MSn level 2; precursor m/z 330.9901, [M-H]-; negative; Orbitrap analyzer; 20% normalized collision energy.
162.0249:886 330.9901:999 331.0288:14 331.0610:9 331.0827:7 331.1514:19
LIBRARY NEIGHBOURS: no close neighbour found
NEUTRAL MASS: 331.9983
FORMULA: C15H13BrN2S
GROUPS: thioether; benzene ring; imidazole; aryl bromide
SMILES: Cc1ccc2nc(SCc3ccc(Br)cc3)[nH]c2c1
